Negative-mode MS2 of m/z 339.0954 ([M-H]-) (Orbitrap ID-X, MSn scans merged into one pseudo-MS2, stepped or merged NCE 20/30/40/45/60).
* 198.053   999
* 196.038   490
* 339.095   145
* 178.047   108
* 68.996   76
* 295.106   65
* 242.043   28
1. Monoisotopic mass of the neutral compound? 340.1035
2. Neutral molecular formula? C16H15F3N2O3
3. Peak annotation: 198.053 C10H7F3N-, 196.038 C10H5F3N-, 178.047 C10H6F2N-
4. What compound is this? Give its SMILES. Cn1c(C(=O)N2CCC(C(=O)O)C2)cc2cc(C(F)(F)F)ccc21
